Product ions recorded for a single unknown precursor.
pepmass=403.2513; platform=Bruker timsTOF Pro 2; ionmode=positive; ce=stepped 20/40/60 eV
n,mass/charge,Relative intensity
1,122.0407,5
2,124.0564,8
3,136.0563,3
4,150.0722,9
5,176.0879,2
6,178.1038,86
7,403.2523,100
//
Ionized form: [M+H]+. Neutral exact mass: 402.2431. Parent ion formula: C22H32FN4O2+. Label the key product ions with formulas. 178.1038 C11H13FN+, 150.0722 C9H9FN+, 124.0564 C7H7FN+, 122.0407 C7H5FN+. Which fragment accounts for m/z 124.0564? C7H7FN+. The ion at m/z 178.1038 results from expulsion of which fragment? C11H19N3O2. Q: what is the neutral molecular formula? C22H31FN4O2. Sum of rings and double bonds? 9. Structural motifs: amide; aniline nitrogen; benzene ring; piperidine; aryl fluoride. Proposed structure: C1CN(c2cccc(F)c2)CCC1N(C)C(=O)CCCc1nc(C(C)(C)C)no1.
